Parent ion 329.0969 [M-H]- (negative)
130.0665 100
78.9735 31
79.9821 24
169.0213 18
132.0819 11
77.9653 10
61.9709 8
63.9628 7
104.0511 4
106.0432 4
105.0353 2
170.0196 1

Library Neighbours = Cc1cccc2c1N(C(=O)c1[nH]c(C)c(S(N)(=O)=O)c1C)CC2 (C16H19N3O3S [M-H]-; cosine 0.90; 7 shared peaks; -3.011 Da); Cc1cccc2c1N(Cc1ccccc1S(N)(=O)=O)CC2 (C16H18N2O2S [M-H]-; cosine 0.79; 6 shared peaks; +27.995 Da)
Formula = C17H18N2O3S
Fragments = 169.0213 C7H7NO2S-, 132.0819 C9H10N-, 130.0665 C9H8N-, 79.9821 H2NO2S-, 78.9735 HNO2S-, 77.9653 NO2S-, 63.9628 O2S-, 61.9709 NOS-
Smiles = c12c(C)cccc1N(C(=O)c1cc(C)ccc1S(N)(=O)=O)CC2
Name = 4-methyl-2-(4-methyl-2,3-dihydro-1H-indole-1-carbonyl)benzene-1-sulfonamide
Instrument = Bruker timsTOF Pro 2
Collision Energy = 60 eV
Ccs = 184.5
